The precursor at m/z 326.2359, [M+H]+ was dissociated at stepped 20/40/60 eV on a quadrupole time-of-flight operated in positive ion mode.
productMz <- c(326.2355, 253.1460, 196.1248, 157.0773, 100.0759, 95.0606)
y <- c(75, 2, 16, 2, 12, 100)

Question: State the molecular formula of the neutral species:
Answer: C16H28FN5O
Question: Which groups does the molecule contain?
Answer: tertiary amine, urea, pyrrolidine, pyrazole
Question: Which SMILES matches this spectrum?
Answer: CC(C)N(C)C(=O)N(C)CC1CC(F)CN1Cc1ccnn1C
